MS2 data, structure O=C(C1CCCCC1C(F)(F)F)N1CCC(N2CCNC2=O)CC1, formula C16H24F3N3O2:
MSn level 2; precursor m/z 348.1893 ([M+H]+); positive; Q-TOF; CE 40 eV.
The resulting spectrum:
170.1292 100 C8H16N3O+
131.0670 85 C7H9F2+
84.0812 78 C5H10N+
151.0733 31 C7H10F3+
111.0607 29 C7H8F+
153.1027 13 C8H13N2O+
87.0561 7 C3H7N2O+
262.1414 6 C13H19F3NO+
109.0450 6 C7H6F+
125.0713 4 C6H9N2O+
91.0545 3 C7H7+
67.0552 2 C5H7+
82.0653 2 C5H8N+
242.1349 2 C13H18F2NO+
123.0418 2 C5H6F3+
